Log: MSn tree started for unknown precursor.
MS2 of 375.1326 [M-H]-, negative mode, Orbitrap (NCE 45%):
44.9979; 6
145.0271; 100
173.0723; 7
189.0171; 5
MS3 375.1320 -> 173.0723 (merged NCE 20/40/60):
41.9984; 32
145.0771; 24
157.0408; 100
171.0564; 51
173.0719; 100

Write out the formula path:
C20H18F3N2O2- -(C10H9F3O)-> C10H9N2O-
{"formula": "C20H19F3N2O2", "smiles": "Cc1cc(NC(=O)c2ccccc2C(F)(F)F)ccc1N1CCCCC1=O"}
